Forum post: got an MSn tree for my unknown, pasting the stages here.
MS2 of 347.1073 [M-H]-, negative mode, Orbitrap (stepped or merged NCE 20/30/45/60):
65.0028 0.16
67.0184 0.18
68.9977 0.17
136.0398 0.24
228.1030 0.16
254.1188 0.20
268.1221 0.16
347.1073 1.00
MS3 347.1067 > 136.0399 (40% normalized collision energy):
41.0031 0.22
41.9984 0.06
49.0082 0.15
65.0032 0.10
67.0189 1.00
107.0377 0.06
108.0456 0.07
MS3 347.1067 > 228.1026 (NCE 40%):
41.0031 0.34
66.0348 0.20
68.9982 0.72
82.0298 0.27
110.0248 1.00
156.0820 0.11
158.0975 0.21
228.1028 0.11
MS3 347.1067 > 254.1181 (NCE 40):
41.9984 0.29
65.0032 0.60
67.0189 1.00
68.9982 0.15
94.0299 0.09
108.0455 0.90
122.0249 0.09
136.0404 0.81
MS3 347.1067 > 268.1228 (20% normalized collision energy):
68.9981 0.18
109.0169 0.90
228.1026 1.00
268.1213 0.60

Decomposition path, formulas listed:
C17H19N2O4S- -(C10H13NO2S)-> C7H6NO2-
C17H19N2O4S- -(C3H5NO2S)-> C14H14NO2-
C17H19N2O4S- -(CH3NO2S)-> C16H16NO2-
1. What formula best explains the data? C17H20N2O4S
2. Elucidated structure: Cc1ccccc1C1CCN(C(=O)c2coc(S(=O)(=O)NC)c2)C1
